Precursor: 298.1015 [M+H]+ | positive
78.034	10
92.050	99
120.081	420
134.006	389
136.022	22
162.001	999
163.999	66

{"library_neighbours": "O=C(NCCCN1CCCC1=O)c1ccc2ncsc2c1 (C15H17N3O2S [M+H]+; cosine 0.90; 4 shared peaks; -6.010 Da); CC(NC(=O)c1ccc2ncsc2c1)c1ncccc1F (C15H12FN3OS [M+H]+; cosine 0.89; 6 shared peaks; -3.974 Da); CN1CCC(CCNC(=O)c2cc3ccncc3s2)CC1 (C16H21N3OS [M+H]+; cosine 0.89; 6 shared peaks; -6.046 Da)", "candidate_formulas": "C13H16FN3O2S (-1.7 ppm), C16H15N3OS (+2.2 ppm), C10H18Cl2FN5 (+6.4 ppm); 36 CHNOPSFCl formulas within 10 ppm", "formula": "C16H15N3OS", "groups": "amide, benzene ring, pyridine, thiazole", "smiles": "CCC(NC(=O)c1ccc2ncsc2c1)c1ccccn1", "name": "N-[(1S)-1-(pyridin-2-yl)propyl]-1,3-benzothiazole-6-carboxamide", "instrument": "Bruker timsTOF Pro 2", "collision_energy": "40 eV", "ccs": "171.3"}
